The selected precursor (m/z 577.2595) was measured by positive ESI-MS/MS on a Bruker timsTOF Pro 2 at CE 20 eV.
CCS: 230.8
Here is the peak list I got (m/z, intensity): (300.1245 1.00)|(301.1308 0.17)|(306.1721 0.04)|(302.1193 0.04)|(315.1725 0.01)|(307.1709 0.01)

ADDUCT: [2M+Na]+
NEUTRAL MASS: 277.1348
FORMULA: C12H23NO4S
FRAGMENTS: 300.1245 C12H23NNaO4S+
